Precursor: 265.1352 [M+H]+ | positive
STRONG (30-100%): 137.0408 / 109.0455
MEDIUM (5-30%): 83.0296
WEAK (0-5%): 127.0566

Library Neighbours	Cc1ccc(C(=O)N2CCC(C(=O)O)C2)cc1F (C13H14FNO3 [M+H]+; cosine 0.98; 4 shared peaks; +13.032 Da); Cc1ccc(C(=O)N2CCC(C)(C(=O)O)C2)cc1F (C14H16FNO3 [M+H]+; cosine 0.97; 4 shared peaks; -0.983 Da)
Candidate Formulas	C16H21ClO (-0.6 ppm), C14H17FN2O2 (+2.0 ppm), C11H18F2N2O3 (-2.4 ppm), C12H22FO3P (-4.3 ppm), C13H22ClFO2 (-5.0 ppm); 13 CHNOPSFCl formulas within 10 ppm
Formula	C14H17FN2O2
Fragments	137.0408 C8H6FO+; 109.0455 C7H6F+
Smiles	Cc1cc(F)cc(C(=O)N2CC(C)C(C(N)=O)C2)c1
Instrument	Bruker timsTOF Pro 2
Collision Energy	40 eV
Ccs	160.0
